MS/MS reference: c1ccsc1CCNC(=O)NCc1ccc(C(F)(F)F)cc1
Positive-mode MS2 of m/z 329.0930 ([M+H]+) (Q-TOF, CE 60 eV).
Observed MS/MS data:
m/z 67.0543 (17); 77.0386 (32); 85.0107 (4); 99.0261 (6); 109.0109 (2); 109.0451 (27); 111.0266 (100); 113.0229 (6); 119.0296 (3); 139.0360 (4); 159.0423 (43)
Collision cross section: 170.3
